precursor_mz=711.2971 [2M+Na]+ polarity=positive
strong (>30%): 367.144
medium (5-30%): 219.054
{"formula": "C19H21FN2O3", "fragments": "219.054 C9H9FN2NaO2+", "rdbe": "10", "smiles": "COc1ccccc1C(C)(C)NC(=O)c1cc(NC(C)=O)ccc1F", "name": "5-acetamido-2-fluoro-N-[2-(2-methoxyphenyl)propan-2-yl]benzamide", "instrument": "Bruker timsTOF Pro 2", "collision_energy": "20/40/60 eV combined", "ccs": "250.4"}
